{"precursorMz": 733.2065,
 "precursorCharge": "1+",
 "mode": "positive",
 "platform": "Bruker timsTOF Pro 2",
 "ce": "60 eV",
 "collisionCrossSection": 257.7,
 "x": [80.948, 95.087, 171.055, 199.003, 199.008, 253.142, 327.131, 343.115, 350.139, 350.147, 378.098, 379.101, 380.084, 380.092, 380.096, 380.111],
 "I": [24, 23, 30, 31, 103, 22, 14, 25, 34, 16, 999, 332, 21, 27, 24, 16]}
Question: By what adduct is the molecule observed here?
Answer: [2M+Na]+
Question: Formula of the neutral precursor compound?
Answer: C16H21NO6S
Question: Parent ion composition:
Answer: C32H42N2NaO12S2+
Question: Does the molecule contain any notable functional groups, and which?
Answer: alcohol; sulfonamide; benzene ring
Question: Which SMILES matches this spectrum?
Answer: O=S(=O)(NC1CC(O)C12CCOCC2)c1cccc2c1OCCO2
Question: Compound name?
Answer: N-[(1R,3R)-3-hydroxy-7-oxaspiro[3.5]nonan-1-yl]-2,3-dihydro-1,4-benzodioxine-5-sulfonamide
